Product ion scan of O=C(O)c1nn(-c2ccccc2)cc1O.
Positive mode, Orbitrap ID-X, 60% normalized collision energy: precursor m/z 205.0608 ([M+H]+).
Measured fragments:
51.0227 (3), 53.0383 (6), 77.0382 (18, C6H5+), 95.0487 (100), 104.0490 (52), 105.0443 (25), 132.0440 (9), 187.0495 (5, C10H7N2O2+), 205.0604 (5, C10H9N2O3+)
